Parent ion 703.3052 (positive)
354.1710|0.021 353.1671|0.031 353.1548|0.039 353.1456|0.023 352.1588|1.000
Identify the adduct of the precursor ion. [2M+H]+. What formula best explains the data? C19H18FN5O. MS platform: Bruker timsTOF Pro 2. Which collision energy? 20 eV. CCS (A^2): 291.1.
